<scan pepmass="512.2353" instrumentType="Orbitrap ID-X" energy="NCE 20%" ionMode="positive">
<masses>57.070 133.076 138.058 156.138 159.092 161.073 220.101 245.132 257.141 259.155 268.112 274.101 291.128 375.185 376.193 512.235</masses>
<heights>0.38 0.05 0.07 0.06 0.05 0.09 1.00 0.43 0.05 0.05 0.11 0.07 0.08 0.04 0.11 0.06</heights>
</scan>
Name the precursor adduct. [M+H]+
Molecular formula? C23H37N5O4S2
Substructures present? amide; secondary amine; sulfonamide; thioether; benzene ring
In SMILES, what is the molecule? CCNCCS(=O)(=O)NCC1(c2ccccc2)SC(NC(=O)C(C)(C)C)=NN1C(=O)C(C)(C)C
Which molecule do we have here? Litronesib
